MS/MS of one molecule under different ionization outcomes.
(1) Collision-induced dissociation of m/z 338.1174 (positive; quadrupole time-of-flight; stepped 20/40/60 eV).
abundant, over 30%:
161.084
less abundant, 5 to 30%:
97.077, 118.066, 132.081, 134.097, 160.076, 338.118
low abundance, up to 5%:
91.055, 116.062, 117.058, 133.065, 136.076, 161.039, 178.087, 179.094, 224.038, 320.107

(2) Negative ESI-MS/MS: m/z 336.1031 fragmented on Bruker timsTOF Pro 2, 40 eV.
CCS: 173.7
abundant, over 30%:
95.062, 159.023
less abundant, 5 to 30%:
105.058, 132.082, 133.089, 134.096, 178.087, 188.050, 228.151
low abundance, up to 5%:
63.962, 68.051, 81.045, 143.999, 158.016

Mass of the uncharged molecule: 337.1101 from 338.1174 as [M+H]+, 337.1104 from 336.1031 as [M-H]-.
{"formula": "C15H19N3O4S", "fragments": "from the [M+H]+ precursor, 161.084 C10H11NO+; 160.076 C10H10NO+; 134.097 C9H12N+; 132.081 C9H10N+; 118.066 C8H8N+", "smiles": "Cc1cnn(C)c1S(=O)(=O)N(C)c1cccc(CCC(=O)O)c1"}
